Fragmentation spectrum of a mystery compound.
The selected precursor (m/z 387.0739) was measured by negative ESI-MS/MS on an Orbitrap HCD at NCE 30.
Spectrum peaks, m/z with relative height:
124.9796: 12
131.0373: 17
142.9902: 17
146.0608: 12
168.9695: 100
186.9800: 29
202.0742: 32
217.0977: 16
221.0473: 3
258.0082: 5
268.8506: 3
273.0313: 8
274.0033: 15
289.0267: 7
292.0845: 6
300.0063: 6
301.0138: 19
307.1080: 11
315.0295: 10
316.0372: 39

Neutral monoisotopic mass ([M-H]-): 387.0739 + 1.0073 = 388.0812 Da
102 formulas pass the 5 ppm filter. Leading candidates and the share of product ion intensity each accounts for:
C12H14ClFN8O4 +0.3 ppm, 96%
C10H16ClF3N8OS +0.9 ppm, 96%
C13H18ClN6O4P -1.0 ppm, 96%
C14H18Cl2N6O3 -1.5 ppm, 94%
C19H17ClN2O5 -3.7 ppm, 94%
Equally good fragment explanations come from C19H17ClN2O5 and C12H14ClFN8O4. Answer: C19H17ClN2O5, with -3.7 ppm error and RDBE 12.
Going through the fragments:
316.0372 C16H11ClNO4-, loss of C3H5NO
217.0977 C12H13N2O2-, loss of C7H3ClO3
202.0742 C11H10N2O2-, loss of C8H6ClO3
146.0608 C9H8NO-, loss of C10H8ClNO4
142.9902 C6H4ClO2-, loss of C13H12N2O3
In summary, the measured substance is CCNC(=O)c1noc(-c2cc(Cl)c(O)cc2O)c1-c1ccc(OC)cc1, of composition C19H17ClN2O5.
